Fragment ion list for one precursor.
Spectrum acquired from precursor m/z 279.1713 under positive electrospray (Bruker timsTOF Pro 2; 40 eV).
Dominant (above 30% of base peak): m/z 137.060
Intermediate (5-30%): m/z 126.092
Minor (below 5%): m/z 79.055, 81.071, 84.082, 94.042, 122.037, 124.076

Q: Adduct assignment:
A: [M+H]+
Q: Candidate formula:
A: C15H22N2O3
Q: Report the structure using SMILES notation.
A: CCc1cc(C)c(C(=O)N2CCCC(CC(N)=O)C2)o1
